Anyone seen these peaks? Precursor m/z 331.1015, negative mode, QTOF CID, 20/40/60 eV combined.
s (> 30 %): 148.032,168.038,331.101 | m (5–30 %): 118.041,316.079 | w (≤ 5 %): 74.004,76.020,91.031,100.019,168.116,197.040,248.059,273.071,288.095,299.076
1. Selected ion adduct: [M-H]-
2. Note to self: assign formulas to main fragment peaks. 316.079 C15H10F2N4O2-, 168.038 C7H4F2N3-, 148.032 C7H3FN3-, 118.041 C6H4N3-, 100.019 C7H2N-
3. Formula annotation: C16H14F2N4O2
4. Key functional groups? amide, methoxy, benzene ring, pyridine
5. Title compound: 3-(difluoromethyl)-N-[(2-methoxyphenyl)methyl]-[1,2,4]triazolo[4,3-a]pyridine-6-carboxamide
6. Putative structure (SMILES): COc1ccccc1CNC(=O)c1ccc2nnc(C(F)F)n2c1
